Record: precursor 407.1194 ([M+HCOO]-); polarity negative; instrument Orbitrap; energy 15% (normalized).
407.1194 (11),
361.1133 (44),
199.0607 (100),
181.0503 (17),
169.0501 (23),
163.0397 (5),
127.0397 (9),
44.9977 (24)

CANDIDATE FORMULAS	C15H22O10 (-0.3 ppm), C10H19N8O5P (-1.1 ppm), C12H14F4N8O (-4.1 ppm); 51 CHNOPSFCl formulas within 5 ppm
FORMULA	C15H22O10
FRAGMENTS	361.1133 C15H21O10-, 199.0607 C9H11O5-, 181.0503 C9H9O4-, 169.0501 C8H9O4-, 163.0397 C9H7O3-, 127.0397 C6H7O3-, 44.9977 CHO2-
RDBE	5
NP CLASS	Terpenoids / Monoterpenoids / Iridoids monoterpenoids
SMILES	OCC1OC(OC2OC=CC3C(O)C4OC4(CO)C23)C(O)C(O)C1O
NAME	Catalpol
